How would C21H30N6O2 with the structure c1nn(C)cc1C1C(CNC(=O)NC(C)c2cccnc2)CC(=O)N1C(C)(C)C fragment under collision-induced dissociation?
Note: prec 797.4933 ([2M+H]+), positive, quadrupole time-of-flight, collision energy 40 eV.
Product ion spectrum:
m 5-30%: 178.0969 [C9H12N3O+]	223.1664	234.1620 [C13H20N3O+] | s >30%: 399.2510 [C21H31N6O2+]
